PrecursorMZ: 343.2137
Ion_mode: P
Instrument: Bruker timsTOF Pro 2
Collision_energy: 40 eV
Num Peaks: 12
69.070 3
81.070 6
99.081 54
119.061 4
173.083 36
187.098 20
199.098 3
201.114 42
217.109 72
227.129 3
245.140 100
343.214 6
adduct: [M+H]+
neutral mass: 342.2056
candidate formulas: C19H26N4O2 (+2.5 ppm), C14H27ClN8 (+5.0 ppm), C9H30N10S2 (-9.4 ppm); 33 CHNOPSFCl formulas within 10 ppm
formula: C19H26N4O2
rdbe: 9
smiles: CC1(Cn2c(-c3ccccc3)nnc2N2CCCOCC2)CCCO1
